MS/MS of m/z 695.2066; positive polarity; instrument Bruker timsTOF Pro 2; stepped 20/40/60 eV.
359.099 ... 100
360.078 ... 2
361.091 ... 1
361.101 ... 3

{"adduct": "[2M+Na]+", "formula": "C17H15F3N2O2", "precursor_ion": "C34H30F6N4NaO4+"}
